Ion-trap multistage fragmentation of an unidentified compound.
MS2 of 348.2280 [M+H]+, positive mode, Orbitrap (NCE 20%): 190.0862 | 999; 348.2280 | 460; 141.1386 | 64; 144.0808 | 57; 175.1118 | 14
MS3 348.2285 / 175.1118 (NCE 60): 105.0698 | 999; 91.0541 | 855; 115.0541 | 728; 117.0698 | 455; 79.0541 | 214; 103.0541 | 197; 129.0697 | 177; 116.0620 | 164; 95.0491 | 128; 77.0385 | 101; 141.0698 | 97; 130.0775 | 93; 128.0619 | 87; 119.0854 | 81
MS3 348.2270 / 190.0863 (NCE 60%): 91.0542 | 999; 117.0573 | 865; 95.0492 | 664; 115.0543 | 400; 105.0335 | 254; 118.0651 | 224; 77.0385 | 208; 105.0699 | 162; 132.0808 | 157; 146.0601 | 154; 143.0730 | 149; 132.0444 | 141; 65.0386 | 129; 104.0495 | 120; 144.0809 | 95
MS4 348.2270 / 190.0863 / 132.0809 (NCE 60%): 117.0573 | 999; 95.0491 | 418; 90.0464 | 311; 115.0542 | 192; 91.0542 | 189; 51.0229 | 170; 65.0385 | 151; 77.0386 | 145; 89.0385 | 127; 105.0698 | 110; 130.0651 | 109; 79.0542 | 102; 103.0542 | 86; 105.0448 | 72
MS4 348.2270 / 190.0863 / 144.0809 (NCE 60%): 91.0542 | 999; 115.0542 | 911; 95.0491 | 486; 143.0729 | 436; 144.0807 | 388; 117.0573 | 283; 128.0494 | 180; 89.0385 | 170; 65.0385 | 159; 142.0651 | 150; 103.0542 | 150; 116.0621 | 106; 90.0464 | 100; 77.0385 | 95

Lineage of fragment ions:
C19H30N3O3+, minus C8H18N2O gives C11H12NO2+, minus C2H2O2 gives C9H10N+
C19H30N3O3+, minus C8H18N2O gives C11H12NO2+, minus CH2O2 gives C10H10N+
Best-fit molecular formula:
C19H29N3O3
Suggested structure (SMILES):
CC(C)(O)CN1CCN(C(=O)c2ccccc2N2CCOCC2)CC1
